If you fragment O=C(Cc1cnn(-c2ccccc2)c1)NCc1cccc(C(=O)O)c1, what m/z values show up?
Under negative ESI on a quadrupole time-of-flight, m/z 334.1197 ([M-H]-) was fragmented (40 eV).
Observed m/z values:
HIGH (over 30%):
157.078 [C10H9N2-]
MID (5 to 30%):
92.049 / 128.051 [C9H6N-] / 130.066 [C9H8N-] / 183.055 [C11H7N2O-]
